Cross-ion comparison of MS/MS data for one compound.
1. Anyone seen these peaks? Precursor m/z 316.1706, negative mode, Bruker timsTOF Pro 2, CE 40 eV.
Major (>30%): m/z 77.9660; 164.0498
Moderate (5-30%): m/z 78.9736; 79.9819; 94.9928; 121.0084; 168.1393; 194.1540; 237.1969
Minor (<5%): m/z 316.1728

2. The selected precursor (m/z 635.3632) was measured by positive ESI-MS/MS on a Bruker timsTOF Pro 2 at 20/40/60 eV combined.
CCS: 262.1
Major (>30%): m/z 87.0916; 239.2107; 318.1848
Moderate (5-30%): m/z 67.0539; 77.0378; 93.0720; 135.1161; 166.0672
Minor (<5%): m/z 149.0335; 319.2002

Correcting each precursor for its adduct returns 317.1779 from 316.1706 as [M-H]-, 317.1780 from 635.3632 as [2M+H]+.
FORMULA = C14H27N3O3S
FRAGMENTS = from the [2M+H]+ precursor, 318.1848 C14H28N3O3S+, 239.2107 C14H27N2O+, 135.1161 C10H15+, 87.0916 C4H11N2+, 67.0539 C5H7+
SMILES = NS(=O)(=O)N1CCN(C(=O)CCCC2CCCCC2)CC1
